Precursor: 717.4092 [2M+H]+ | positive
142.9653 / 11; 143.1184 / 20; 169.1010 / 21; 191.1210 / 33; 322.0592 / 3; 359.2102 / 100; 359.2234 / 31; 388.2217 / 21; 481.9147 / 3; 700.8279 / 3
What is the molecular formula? C19H26N4O3. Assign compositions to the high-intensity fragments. 143.1184 C7H15N2O+. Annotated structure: CC(=O)NC1CCCN(C(=O)NC2CC(C)N(c3ccccc3)C2=O)C1. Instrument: Bruker timsTOF Pro 2. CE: 40 eV. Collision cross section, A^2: 264.8.
